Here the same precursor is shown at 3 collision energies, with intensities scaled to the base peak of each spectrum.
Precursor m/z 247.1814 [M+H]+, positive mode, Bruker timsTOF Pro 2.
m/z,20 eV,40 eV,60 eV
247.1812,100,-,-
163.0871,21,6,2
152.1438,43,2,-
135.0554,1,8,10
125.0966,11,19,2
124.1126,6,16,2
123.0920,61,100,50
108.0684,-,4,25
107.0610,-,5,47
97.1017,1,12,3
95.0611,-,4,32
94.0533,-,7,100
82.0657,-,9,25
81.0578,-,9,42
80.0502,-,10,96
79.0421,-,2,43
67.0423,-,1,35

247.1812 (C15H23N2O+) dominates at low energy and 94.0533 (C5H6N2+) at high energy.
Which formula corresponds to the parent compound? C15H22N2O. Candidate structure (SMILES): CCN(C(=O)C1C(C)(C)C1(C)C)c1cccnc1.
